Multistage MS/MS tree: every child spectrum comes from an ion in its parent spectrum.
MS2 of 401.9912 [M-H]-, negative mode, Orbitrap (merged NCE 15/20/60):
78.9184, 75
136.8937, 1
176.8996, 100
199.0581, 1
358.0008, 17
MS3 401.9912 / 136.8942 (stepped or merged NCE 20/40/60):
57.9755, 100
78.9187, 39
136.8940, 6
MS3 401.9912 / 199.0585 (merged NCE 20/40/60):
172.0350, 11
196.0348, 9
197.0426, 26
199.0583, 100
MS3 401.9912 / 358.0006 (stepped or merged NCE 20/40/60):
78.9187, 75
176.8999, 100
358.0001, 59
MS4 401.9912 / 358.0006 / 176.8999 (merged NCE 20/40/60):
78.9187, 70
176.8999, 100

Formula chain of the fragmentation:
C17H13BrN3O2S-, minus CO2 gives C16H13BrN3S-, minus C14H13 gives C2BrN3S-
Formula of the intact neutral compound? C17H14BrN3O2S
Q: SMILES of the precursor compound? c1(SCC(=O)O)nnc(Br)n1-c1ccc(C2CC2)c2ccccc12
Title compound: Lesinurad
